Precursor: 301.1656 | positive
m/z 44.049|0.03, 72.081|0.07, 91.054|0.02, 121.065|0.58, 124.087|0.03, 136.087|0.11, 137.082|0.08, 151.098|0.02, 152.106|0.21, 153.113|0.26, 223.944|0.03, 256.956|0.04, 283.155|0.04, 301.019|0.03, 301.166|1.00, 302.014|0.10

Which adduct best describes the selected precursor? [M+H]+
Formulas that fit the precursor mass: C16H20N4O2 (-1.0 ppm), C15H24O6 (+3.4 ppm), C9H17FN10O (+4.1 ppm), C13H26F2O3S (+4.2 ppm); 15 CHNOPSFCl formulas within 5 ppm
What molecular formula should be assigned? C16H20N4O2
Structure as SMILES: COc1ccc(CC(=O)NCc2ccnc(N(C)C)n2)cc1
Which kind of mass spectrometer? Orbitrap ID-X
Which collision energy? NCE 15/20/60 merged
